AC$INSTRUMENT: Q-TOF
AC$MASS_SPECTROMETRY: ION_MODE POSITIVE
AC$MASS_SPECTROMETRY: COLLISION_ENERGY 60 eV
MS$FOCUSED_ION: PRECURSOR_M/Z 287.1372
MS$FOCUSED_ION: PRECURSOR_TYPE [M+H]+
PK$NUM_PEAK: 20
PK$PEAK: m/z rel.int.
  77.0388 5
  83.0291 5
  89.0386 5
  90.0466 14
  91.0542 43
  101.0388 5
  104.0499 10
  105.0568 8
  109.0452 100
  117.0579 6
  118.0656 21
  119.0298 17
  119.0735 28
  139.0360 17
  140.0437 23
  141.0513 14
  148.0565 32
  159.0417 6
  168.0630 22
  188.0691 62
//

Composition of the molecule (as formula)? C14H17F3N2O
Molecular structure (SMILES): CN(C(=O)CNc1cccc(CC(F)(F)F)c1)C1CC1
